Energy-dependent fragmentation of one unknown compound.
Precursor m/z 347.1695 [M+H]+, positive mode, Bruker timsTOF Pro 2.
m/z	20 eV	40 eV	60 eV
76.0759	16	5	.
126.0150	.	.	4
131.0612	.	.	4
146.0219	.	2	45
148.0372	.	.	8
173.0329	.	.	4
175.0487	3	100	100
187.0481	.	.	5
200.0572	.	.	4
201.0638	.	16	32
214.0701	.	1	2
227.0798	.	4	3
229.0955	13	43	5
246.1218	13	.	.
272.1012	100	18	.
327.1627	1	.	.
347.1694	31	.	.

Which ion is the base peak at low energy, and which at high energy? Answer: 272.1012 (C12H13F3N3O+) and 175.0487 (C7H6F3N2+), respectively.
fragments: 272.1012 C12H13F3N3O+; 246.1218 C11H15F3N3+; 229.0955 C11H12F3N2+; 201.0638 C9H8F3N2+; 175.0487 C7H6F3N2+; 146.0219 C6H3F3N+; 76.0759 C3H10NO+
formula: C15H21F3N4O2
smiles: CC(O)CNC(=O)NC1CCN(c2ccc(C(F)(F)F)cn2)CC1
